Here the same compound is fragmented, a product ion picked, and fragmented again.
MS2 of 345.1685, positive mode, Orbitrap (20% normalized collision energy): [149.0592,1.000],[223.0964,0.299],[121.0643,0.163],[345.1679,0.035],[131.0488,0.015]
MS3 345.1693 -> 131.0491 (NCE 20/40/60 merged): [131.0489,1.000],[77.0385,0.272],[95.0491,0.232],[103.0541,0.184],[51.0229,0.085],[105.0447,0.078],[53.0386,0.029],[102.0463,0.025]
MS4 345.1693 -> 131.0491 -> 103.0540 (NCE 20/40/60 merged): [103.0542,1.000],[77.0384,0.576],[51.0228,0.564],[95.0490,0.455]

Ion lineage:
C20H25O5+ -(C11H18O4)-> C9H7O+ -(CO)-> C8H7+
Question: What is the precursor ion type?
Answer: [M+H]+
Question: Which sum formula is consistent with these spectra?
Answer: C20H24O5
Question: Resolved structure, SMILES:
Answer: CCOc1cc(C(=O)c2ccccc2OCC)c(OCC)cc1OC
